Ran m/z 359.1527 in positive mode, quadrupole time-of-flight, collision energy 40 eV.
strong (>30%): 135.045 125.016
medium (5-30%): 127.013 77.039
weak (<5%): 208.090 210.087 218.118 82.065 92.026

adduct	[M+H]+
neutral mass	358.1448
fragments	208.090 C12H15ClN+, 135.045 C8H7O2+, 125.016 C7H6Cl+, 77.039 C6H5+
formula	C20H23ClN2O2
smiles	COc1ccccc1C(=O)NC1CCN(Cc2ccc(Cl)cc2)CC1
